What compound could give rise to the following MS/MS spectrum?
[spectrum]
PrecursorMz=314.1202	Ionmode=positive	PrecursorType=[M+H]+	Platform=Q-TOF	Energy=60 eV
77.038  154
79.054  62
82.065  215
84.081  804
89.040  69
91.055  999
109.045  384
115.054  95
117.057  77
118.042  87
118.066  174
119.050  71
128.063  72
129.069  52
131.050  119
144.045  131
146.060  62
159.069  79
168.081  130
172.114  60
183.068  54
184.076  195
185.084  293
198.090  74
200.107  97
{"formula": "C15H17F2NO4", "smiles": "CC1(C(=O)O)CCN(C(=O)Cc2ccccc2OC(F)F)C1"}
